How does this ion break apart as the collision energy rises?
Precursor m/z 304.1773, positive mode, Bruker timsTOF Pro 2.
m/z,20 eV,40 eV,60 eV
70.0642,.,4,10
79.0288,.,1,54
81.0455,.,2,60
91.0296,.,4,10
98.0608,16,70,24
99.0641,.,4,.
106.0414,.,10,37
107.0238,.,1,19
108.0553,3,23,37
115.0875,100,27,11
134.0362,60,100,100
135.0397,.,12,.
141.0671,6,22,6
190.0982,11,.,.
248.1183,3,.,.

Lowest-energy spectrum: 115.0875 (C5H11N2O+) on top. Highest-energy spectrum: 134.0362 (C6H4N3O+) on top.
Which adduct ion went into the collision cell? [M+H]+. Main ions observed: 190.0982 C10H12N3O+; 141.0671 C6H9N2O2+; 134.0362 C6H4N3O+; 115.0875 C5H11N2O+; 108.0553 C5H6N3+; 107.0238 C5H3N2O+; 106.0414 C5H4N3+; 98.0608 C5H8NO+. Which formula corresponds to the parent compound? C15H21N5O2. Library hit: 3-(1-tert-butyl-4-cyano-1H-pyrrol-2-yl)-1-[(5-oxopyrrolidin-2-yl)methyl]urea. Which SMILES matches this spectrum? CC(C)(C)n1cc(C#N)cc1NC(=O)NCC1CCC(=O)N1.
